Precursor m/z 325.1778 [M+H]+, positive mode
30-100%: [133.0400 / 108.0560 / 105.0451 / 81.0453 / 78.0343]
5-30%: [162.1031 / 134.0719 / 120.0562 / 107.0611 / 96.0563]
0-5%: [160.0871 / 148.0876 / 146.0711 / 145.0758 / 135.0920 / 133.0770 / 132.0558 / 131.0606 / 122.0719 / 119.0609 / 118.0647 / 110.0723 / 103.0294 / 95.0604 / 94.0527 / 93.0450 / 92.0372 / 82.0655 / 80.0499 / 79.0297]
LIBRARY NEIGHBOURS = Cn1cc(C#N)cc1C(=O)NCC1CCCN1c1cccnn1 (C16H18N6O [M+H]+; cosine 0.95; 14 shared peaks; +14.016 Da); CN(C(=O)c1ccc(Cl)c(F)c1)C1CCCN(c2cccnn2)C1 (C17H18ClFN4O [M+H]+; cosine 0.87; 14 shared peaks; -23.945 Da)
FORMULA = C17H20N6O
FRAGMENTS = 133.0400 C7H5N2O+, 108.0560 C5H6N3+, 105.0451 C6H5N2+
GROUPS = amide, nitrile, pyrrolidine
SMILES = CN(CC1CCCN1c1cccnn1)C(=O)c1cc(C#N)cn1C
INSTRUMENT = Bruker timsTOF Pro 2
COLLISION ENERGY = 60 eV
CCS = 182.1
